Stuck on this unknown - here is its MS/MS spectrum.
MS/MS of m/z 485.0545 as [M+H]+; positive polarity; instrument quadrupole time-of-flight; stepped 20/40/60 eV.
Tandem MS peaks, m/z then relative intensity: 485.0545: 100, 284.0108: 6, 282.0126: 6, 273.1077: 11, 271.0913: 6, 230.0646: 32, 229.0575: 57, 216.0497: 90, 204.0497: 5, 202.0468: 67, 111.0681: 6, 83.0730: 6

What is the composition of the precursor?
C18H17BrF3N6O2+
Elemental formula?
C18H16BrF3N6O2
Groups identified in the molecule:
amide, aniline nitrogen, benzene ring, piperazine, pyrimidine, trifluoromethyl, aryl bromide
Translate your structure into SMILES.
n12ncnc1nc(C(F)(F)F)cc2N1CCN(C(=O)COc2ccc(Br)cc2)CC1
What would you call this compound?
2-(4-bromophenoxy)-1-{4-[5-(trifluoromethyl)-[1,2,4]triazolo[1,5-a]pyrimidin-7-yl]piperazin-1-yl}ethan-1-one
